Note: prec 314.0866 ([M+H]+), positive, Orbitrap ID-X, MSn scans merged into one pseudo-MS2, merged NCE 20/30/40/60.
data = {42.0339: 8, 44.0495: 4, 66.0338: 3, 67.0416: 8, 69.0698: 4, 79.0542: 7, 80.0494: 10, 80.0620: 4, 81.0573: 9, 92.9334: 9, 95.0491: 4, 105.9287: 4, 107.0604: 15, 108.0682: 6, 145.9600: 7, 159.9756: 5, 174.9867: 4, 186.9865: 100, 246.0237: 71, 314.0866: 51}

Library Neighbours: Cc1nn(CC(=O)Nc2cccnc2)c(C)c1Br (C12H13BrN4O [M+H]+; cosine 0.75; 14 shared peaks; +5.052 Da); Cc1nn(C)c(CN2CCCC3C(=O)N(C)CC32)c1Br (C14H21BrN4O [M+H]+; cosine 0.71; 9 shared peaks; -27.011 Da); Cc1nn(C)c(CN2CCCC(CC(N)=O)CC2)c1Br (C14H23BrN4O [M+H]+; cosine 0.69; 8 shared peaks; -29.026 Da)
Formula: C13H20BrN3O
Precursor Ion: C13H21BrN3O+
Smiles: Cc1nn(CC(=O)N(C)C2CCCC2)c(C)c1Br
